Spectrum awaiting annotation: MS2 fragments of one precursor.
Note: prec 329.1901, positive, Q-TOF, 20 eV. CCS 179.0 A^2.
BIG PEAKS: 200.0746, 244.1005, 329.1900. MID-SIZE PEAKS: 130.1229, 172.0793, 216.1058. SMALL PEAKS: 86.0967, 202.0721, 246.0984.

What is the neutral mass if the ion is [M+H]+? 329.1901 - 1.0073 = 328.1828 Da.
Of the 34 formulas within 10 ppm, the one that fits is C16H28N2O3S (+2.3 ppm, RDBE 4).
Top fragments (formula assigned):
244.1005 C11H18NO3S+, loss of piperidine (C5H11N)
216.1058 C10H18NO2S+, loss of C6H11NO
200.0746 C9H14NO2S+, loss of C7H15NO
172.0793 C8H14NOS+, loss of C8H15NO2
130.1229 C7H16NO+, loss of C9H13NO2S
The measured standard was 1-(3-methoxy-4-methylpiperidin-1-yl)-2-{[2-oxo-2-(piperidin-1-yl)ethyl]sulfanyl}ethan-1-one (C16H28N2O3S), SMILES COC1CN(C(=O)CSCC(=O)N2CCCCC2)CCC1C.
